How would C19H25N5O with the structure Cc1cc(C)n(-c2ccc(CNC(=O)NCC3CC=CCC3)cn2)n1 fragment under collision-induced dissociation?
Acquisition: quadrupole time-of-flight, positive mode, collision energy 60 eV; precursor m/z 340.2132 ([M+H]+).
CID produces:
m/z | rel_int | label
:-: | :-: | :-:
91.056 | 15 | C7H7+
105.046 | 17 | C6H5N2+
118.066 | 26 | C8H8N+
130.066 | 16 | 
133.041 | 29 | C7H5N2O+
142.066 | 17 | 
143.074 | 56 | 
144.080 | 75 | 
146.085 | 68 | 
157.086 | 13 | 
158.094 | 13 | 
159.094 | 66 | 
185.074 | 59 | C11H9N2O+
186.089 | 98 | 
187.111 | 42 | 
188.083 | 19 | C10H10N3O+
229.110 | 100 | C12H13N4O+
